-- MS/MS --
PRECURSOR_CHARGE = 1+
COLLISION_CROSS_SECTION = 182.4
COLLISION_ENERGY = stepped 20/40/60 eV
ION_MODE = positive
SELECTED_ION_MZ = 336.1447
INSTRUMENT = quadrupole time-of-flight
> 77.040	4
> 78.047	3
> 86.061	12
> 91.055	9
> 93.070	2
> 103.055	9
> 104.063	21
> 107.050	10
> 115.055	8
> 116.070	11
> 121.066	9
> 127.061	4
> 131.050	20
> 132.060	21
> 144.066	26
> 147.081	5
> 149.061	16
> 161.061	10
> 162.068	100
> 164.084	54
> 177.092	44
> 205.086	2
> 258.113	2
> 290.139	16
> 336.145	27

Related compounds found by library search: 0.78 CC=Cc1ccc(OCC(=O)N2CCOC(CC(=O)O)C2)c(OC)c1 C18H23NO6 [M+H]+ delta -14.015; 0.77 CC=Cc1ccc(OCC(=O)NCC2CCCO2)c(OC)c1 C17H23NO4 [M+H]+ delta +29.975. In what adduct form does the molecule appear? [M+H]+. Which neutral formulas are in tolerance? C17H21NO6 (+1.6 ppm), C13H25F4NS2 (+2.9 ppm), C8H24ClFN7O2P (-8.2 ppm); 49 CHNOPSFCl formulas within 10 ppm. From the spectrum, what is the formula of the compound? C17H21NO6. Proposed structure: O(C)c1cc(C=CC)ccc1OCC(=O)N1CCOCC1C(=O)O.
